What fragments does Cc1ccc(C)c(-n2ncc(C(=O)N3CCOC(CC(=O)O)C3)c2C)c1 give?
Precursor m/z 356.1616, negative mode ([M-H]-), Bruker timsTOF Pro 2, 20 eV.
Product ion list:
++ (5 to 30%): 185.1084 272.1398 312.1724
+++ (over 30%): 229.0983 356.1625
CCS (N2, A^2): 185.7
